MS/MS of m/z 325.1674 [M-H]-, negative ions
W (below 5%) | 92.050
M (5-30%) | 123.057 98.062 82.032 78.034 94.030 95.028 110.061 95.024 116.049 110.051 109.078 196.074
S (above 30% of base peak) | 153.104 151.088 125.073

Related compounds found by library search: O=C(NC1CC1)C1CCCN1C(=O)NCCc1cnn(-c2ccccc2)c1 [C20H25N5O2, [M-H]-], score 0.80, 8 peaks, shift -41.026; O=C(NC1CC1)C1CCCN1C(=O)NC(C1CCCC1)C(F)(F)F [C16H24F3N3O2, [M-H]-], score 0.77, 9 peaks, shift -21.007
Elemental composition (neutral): C18H22N4O2
Write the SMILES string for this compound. N#Cc1cccc(CCNC(=O)N2CCCC2C(=O)NC2CC2)c1
Which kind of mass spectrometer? Bruker timsTOF Pro 2
CE: 60 eV
Collision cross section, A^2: 190.9
